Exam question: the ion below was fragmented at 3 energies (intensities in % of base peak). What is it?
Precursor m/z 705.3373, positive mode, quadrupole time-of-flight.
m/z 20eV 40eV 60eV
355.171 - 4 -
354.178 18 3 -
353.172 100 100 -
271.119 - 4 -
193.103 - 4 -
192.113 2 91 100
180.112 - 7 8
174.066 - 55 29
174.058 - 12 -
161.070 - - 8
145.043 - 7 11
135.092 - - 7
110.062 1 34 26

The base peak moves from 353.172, C18H21N6O2+, at the lowest energy to 192.113, C10H14N3O+, at the highest.
- What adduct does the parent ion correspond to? [2M+H]+
- Which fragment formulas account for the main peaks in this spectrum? 353.172 C18H21N6O2+; 192.113 C10H14N3O+; 174.066 C9H8N3O+
- What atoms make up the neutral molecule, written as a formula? C18H20N6O2
- In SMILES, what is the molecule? c1ccc(C(=O)NCC2CC(=O)N(C)C2c2cnn(C)c2)c2nc[nH]c12
